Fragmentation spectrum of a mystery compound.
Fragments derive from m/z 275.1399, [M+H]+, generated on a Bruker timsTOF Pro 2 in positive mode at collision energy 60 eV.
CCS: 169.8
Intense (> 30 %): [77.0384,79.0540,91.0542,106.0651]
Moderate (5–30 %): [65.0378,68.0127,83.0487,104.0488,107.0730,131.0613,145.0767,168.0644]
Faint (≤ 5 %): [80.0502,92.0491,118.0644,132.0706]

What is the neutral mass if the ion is [M+H]+? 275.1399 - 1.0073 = 274.1326 Da.
Formula: C15H18N2O3, +3.2 ppm, RDBE 8 (one of 19 candidates at 10 ppm).
Observed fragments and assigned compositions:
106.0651 C7H8N+, loss of C8H11NO3
91.0542 C7H7+, loss of C8H12N2O3
79.0540 C6H7+, loss of C9H12N2O3
77.0384 C6H5+, loss of C9H14N2O3; phenyl
68.0127 C3H2NO+, loss of C12H17NO2
These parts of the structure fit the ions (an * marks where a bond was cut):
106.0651 *Nc1ccc(C)cc1
91.0542 *c1ccc(C)cc1
79.0540 *c1ccc(*)cc1
77.0384 *c1ccc(*)cc1
The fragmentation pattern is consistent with Cc1ccc(NC(=O)c2cc(CCC(C)O)on2)cc1, formula C15H18N2O3.
